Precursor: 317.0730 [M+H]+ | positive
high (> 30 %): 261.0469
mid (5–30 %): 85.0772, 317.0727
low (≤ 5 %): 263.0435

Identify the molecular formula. C13H17ClN2O3S
Enter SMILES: O=S(=O)(c1cccc(Cl)c1)N1CCN(C(=O)CC)CC1
Proposed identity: 1-[4-(3-chlorobenzenesulfonyl)piperazin-1-yl]propan-1-one
Instrument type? Bruker timsTOF Pro 2
Which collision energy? 20/40/60 eV combined
